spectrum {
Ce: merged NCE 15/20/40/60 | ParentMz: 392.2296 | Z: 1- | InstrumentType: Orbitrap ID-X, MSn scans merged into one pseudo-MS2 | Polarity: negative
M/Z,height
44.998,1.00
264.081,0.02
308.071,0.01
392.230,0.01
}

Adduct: [M+HCOO]-
Neutral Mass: 347.2321
Candidate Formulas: C13H30ClN9 (+0.4 ppm), C13H29F4N5O (+1.7 ppm), C18H29N5O2 (-2.1 ppm); 6 CHNOPSFCl formulas within 5 ppm
Formula: C18H29N5O2
Smiles: CN(Cc1nnc2n1CCN(C)C2=O)C(=O)CC1CCC(C)(C)CC1
